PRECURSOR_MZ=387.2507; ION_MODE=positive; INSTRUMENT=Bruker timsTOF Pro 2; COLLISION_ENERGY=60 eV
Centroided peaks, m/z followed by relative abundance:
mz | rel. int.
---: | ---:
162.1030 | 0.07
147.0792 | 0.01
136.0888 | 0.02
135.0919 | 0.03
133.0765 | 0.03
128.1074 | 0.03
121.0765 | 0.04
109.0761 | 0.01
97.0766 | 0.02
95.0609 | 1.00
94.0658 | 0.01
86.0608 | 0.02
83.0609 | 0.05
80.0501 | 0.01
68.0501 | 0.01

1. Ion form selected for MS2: [M+H]+
2. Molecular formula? C20H30N6O2
3. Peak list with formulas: 162.1030 C9H12N3+, 95.0609 C5H7N2+, 83.0609 C4H7N2+
4. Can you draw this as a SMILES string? Cn1cc(C2CN(Cc3cncn3C)CC2C(=O)N2CCOCC2(C)C)cn1
